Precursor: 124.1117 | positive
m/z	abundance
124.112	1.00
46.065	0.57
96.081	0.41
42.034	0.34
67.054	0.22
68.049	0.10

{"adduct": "[M+H-H2O]+", "neutral_mass": "141.1154", "formula": "C8H15NO", "fragments": "96.081 C6H10N+; 67.054 C5H7+; 42.034 C2H4N+", "rdbe": "2", "class": "Alkaloids and derivatives > Tropane alkaloids", "np_class": "Alkaloids / Ornithine alkaloids", "smiles": "C1CC2CC(O)CC1N2C", "name": "Tropine", "main_family": "Solanaceae", "instrument": "Orbitrap ID-X", "collision_energy": "merged NCE 20/45/60"}
